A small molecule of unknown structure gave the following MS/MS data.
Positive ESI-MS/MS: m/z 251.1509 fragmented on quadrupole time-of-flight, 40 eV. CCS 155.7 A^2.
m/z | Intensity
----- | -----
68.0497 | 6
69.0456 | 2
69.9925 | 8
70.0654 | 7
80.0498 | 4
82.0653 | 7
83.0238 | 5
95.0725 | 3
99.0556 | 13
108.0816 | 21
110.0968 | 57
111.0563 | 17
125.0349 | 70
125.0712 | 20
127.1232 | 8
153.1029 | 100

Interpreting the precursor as [M+H]+ gives M = 251.1509 - 1.0073, i.e. 250.1436 Da.
Formula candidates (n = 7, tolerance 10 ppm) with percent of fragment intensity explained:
C9H19FN4O3 -2.0 ppm, 34%
C12H18N4O2 +2.6 ppm, 94%
C10H23N2O3P -4.0 ppm, 28%
C7H19ClN8 +6.0 ppm, 25%
Top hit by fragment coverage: C12H18N4O2 [+2.6 ppm, RDBE 6]
Fragment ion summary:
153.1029 C8H13N2O+, loss of C4H6N2O
125.0712 C6H9N2O+, loss of C6H10N2O
125.0349 C5H5N2O2+, loss of C7H14N2
111.0563 C5H7N2O+, loss of C7H12N2O
110.0968 C7H12N+, loss of C5H7N3O2
108.0816 C7H10N+, loss of C5H9N3O2
99.0556 C4H7N2O+, loss of C8H12N2O
Here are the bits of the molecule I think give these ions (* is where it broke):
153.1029 *C(=O)NC1CCN(C2CC2)C1
125.0349 *C(=O)Nc1cc(C)on1
111.0563 *C(=O)NC1CCN(*)C1
110.0968 *C1CCN(C2CC2)C1
Structure: N1(C2CC2)CCC(NC(=O)Nc2cc(C)on2)C1 (C12H18N4O2).
